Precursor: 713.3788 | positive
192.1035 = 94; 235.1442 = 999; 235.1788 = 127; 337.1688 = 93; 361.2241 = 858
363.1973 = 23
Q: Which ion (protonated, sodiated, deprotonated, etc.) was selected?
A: [2M+H]+
Q: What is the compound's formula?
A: C19H24N4O3
Q: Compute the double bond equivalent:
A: 10
Q: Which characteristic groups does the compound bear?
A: amide, tertiary amine, benzene ring, pyrrolidine
Q: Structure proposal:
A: Cc1noc(COC2CN(C(=O)C3CCCN3Cc3ccccc3)C2)n1
Q: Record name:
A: 5-({[1-(1-benzylpyrrolidine-2-carbonyl)azetidin-3-yl]oxy}methyl)-3-methyl-1,2,4-oxadiazole
Q: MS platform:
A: Bruker timsTOF Pro 2
Q: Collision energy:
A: 40 eV
Q: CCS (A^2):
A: 273.6
